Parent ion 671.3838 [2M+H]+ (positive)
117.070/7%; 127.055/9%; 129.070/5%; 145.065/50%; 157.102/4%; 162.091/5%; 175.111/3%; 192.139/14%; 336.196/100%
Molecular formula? C22H25NO2
Functional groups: amide, benzene ring
2D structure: c1ccccc1C1(CNC(=O)C2CC2c2ccccc2)CCOCC1
Instrument: Bruker timsTOF Pro 2
Collision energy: 20/40/60 eV combined
Collision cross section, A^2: 267.8
